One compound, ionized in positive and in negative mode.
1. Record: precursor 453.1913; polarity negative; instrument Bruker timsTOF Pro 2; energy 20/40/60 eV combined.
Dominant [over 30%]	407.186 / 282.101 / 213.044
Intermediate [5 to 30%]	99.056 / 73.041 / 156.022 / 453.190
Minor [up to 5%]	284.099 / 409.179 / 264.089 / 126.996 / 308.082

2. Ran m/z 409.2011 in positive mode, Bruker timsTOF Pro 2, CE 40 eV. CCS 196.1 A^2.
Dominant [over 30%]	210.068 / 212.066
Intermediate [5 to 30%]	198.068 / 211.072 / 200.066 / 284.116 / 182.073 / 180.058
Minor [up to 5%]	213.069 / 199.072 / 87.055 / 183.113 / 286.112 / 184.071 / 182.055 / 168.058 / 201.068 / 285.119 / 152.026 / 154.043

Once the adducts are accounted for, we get 408.1931 from 453.1913 as [M+HCOO]-; 408.1938 from 409.2011 as [M+H]+.
Proposed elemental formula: C20H29ClN4O3. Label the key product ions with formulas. from the [M+H]+ precursor, 284.116 C13H19ClN3O2+; 210.068 C11H13ClNO+; 198.068 C10H13ClNO+; 182.073 C10H13ClN+; 180.058 C10H11ClN+. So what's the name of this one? N-{[5-chloro-2-(morpholin-4-yl)phenyl]methyl}-2-{[(cyclopentylmethyl)carbamoyl]amino}acetamide. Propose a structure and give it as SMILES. C(NC(=O)NCC(=O)NCc1cc(Cl)ccc1N1CCOCC1)C1CCCC1.
